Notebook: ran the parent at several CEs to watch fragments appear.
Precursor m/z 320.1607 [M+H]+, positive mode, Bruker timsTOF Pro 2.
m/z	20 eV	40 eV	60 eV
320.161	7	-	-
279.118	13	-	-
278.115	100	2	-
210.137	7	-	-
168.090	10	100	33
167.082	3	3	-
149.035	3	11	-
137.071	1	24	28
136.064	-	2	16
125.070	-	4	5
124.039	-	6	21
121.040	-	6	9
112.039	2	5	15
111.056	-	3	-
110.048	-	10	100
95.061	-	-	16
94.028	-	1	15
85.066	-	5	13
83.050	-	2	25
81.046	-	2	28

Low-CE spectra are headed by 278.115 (C13H16N3O4+); high-CE spectra are headed by 110.048 (C5H6N2O+).
Annotate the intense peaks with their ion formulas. 278.115 C13H16N3O4+; 168.090 C8H12N2O2+; 149.035 C7H5N2O2+; 137.071 C7H9N2O+; 136.064 C7H8N2O+; 124.039 C6H6NO2+; 112.039 C5H6NO2+; 110.048 C5H6N2O+. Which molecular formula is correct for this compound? C16H21N3O4. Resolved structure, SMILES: C1CCC(c2nnc(COc3cccnc3OC(C)C)o2)CO1.
